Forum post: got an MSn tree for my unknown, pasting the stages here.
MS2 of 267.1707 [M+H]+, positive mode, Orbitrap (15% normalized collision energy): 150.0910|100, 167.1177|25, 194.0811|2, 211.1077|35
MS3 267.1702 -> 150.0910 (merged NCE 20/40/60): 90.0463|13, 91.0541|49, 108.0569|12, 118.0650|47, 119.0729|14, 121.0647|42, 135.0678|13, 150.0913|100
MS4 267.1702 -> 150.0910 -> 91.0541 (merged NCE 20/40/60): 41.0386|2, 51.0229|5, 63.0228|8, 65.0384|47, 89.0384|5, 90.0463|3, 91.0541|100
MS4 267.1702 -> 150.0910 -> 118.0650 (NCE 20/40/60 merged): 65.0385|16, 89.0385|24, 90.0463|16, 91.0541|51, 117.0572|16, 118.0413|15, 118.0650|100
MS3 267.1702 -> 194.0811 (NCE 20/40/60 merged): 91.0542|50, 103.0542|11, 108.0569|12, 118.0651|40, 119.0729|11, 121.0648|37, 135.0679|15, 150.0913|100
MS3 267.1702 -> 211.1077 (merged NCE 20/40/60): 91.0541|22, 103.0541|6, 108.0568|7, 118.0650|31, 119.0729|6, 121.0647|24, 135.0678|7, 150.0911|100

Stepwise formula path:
C14H23N2O3+ -(C5H11NO2)-> C9H12NO+ -(C2H5NO)-> C7H7+
C14H23N2O3+ -(C5H11NO2)-> C9H12NO+ -(CH4O)-> C8H8N+
C14H23N2O3+ -(C4H11N)-> C10H12NO3+
C14H23N2O3+ -(C4H8)-> C10H15N2O3+
What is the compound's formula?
C14H22N2O3
Structure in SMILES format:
COc1ccccc1C(CN)NC(=O)OC(C)(C)C
